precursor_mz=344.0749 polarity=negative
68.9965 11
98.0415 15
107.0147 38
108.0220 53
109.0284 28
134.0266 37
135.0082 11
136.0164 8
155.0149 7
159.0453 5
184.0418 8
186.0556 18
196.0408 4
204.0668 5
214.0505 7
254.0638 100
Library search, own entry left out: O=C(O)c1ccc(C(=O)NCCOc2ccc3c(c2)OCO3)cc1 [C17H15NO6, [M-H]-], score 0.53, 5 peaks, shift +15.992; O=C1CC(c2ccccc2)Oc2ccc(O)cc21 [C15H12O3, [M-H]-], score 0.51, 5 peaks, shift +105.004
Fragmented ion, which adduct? [M-H]-
Formula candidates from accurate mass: C15H14F3NO5 (-0.7 ppm), C19H9F2N5 (-1.2 ppm), C10H12FN7O6 (-3.3 ppm), C10H15N7O5S (-9.7 ppm); 89 CHNOPSFCl formulas within 10 ppm
Based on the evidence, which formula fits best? C15H14F3NO5
Note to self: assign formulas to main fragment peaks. 254.0638 C12H10F2NO3-; 186.0556 C11H8NO2-; 109.0284 C6H5O2-; 108.0220 C6H4O2-; 68.9965 CF3-
Structure, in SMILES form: O=C(c1ccc2c(c1)OCCO2)N1CCC(C(=O)O)(C(F)(F)F)C1
Instrument: Bruker timsTOF Pro 2
CE: 60 eV
CCS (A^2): 178.9
